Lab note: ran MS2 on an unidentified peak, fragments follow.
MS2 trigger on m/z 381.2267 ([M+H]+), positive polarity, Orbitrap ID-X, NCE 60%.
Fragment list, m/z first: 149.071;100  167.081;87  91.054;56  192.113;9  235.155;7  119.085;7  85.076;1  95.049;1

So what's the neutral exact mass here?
380.2212
Peak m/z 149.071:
C8H9N2O+
What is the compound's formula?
C22H28N4O2
Moieties:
amide; benzene ring; piperazine; pyrazole
Identify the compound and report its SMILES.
CCC(C(=O)N1CCN(C(=O)c2cc3n(n2)CCCC3)CC1)c1ccccc1
